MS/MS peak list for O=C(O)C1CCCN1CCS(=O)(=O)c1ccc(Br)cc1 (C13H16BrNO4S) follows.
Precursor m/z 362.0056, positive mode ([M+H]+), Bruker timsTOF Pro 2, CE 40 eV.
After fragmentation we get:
70.065	4
82.066	12
84.082	3
96.081	100
97.089	28
100.077	5
128.071	11
142.086	3
154.950	3
218.912	3
316.001	40
